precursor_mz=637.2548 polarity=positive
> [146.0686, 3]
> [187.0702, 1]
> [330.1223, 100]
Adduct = [2M+Na]+
Formula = C18H17N3O2
Precursor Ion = C36H34N6NaO4+
Fragments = 330.1223 C18H17N3NaO2+; 146.0686 C6H9N3Na+
Smiles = O=C(COc1ccc2ccccc2c1)Nc1cc(C2CC2)n[nH]1
Instrument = Bruker timsTOF Pro 2
Collision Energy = 40 eV
Ccs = 266.2
